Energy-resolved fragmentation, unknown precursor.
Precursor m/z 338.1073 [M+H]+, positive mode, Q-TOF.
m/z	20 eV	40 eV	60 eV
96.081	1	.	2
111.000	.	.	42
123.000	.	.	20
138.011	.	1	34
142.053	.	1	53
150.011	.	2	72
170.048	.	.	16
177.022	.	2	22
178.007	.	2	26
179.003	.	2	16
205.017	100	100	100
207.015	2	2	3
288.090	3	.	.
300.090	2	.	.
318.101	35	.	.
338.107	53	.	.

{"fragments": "318.101 C16H17ClN3O2+; 205.017 C10H6ClN2O+; 111.000 C6H4Cl+", "formula": "C16H17ClFN3O2", "smiles": "O=C(c1cnn(-c2ccc(Cl)cc2)c1)N1CCCC(F)(CO)C1"}
